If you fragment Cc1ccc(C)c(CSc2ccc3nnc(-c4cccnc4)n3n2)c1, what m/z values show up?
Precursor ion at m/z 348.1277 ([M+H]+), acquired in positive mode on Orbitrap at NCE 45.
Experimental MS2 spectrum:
> 30 %: 229.0417 [C10H7N5S+],198.0774 [C10H8N5+],151.0574 [C9H11S+],119.0854 [C9H11+],123.0135,105.0445 | 5–30 %: 201.0356,230.0496 [C10H8N5S+],107.0853 [C8H11+],105.0697 [C8H9+],170.0713,144.0805,44.9793 [CHS+],121.0647,130.0652,123.0257,143.0728,169.0632 | ≤ 5 %: 210.0773
